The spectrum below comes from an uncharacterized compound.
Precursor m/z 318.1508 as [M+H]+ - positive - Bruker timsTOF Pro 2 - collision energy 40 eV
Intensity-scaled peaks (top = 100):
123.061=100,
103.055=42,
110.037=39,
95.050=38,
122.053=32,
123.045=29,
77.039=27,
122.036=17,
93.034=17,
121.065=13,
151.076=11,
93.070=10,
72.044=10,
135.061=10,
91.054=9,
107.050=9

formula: C18H20FNO3
smiles: CCOc1ccccc1OCC(=O)NCCc1ccc(F)cc1
